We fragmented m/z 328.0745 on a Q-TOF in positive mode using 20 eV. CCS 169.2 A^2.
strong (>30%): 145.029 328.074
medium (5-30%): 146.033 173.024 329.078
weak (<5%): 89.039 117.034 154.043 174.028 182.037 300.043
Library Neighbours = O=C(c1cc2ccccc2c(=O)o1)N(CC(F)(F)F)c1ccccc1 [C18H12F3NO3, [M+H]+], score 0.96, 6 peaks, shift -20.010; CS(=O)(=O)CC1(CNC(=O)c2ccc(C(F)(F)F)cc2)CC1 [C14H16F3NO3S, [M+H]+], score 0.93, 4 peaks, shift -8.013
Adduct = [M+H]+
Neutral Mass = 327.0662
Candidate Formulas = C10H14N7O2PS (+1.5 ppm), C10H12F3N3O6 (-1.8 ppm), C18H14ClNO3 (+3.1 ppm), C12H13N3O8 (-9.3 ppm), C8H18ClN7OS2 (-9.3 ppm); 78 CHNOPSFCl formulas within 10 ppm
Formula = C18H14ClNO3
Fragments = 173.024 C10H5O3+, 145.029 C9H5O2+
Smiles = c1ccc2cc(C(=O)N(CC)c3ccccc3Cl)oc(=O)c2c1
